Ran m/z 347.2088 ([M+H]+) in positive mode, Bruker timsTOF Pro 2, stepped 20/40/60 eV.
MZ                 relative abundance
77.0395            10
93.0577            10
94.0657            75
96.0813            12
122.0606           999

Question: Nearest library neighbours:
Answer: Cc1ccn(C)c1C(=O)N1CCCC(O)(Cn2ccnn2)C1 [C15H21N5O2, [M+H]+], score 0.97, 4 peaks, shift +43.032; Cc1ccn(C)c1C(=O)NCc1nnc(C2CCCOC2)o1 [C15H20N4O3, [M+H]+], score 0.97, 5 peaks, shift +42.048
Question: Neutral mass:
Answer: 346.2005
Question: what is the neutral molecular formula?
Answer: C18H26N4O3
Question: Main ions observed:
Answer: 122.0606 C7H8NO+; 94.0657 C6H8N+
Question: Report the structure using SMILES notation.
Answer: c1(C)cc(C)c(C(=O)NC(c2nc(C(C)C)no2)C2CCOCC2)[nH]1
Question: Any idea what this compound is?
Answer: 3,5-dimethyl-N-[(oxan-4-yl)[3-(propan-2-yl)-1,2,4-oxadiazol-5-yl]methyl]-1H-pyrrole-2-carboxamide
